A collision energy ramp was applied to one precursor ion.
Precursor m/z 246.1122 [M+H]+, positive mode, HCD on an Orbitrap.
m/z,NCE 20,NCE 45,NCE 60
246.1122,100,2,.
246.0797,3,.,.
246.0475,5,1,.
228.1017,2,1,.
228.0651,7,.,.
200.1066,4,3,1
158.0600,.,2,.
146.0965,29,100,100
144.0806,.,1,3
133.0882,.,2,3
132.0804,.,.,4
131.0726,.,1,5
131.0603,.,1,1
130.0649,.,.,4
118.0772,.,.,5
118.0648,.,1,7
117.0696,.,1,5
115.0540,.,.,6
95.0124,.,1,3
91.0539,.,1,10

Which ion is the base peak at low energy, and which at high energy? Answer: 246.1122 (C14H16NO3+) and 146.0965 (C10H12N+), respectively.
Question: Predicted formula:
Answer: C14H15NO3
Question: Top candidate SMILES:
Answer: O=C(O)C1CC(=O)N(c2ccc3c(c2)CCC3)C1
Question: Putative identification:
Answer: 1-(2,3-dihydro-1H-inden-5-yl)-5-oxopyrrolidine-3-carboxylic acid
